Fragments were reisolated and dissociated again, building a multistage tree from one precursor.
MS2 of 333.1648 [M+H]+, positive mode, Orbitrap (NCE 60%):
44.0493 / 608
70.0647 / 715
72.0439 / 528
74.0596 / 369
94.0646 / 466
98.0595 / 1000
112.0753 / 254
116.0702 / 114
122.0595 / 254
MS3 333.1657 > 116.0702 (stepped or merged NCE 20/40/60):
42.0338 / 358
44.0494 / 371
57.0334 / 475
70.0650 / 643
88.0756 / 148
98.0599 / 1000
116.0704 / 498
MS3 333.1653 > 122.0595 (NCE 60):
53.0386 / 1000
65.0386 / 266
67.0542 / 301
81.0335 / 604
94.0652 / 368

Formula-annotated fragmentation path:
C14H25N2O7+ -(C9H15NO5)-> C5H10NO2+
C14H25N2O7+ -(C7H17NO6)-> C7H8NO+
Question: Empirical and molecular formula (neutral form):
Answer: C14H24N2O7
Question: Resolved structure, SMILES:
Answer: C1(NC)C(O)C(NC)C(O)C2OC3OC(C)CC(=O)C3(O)OC12
Question: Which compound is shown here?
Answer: Spectinomycin
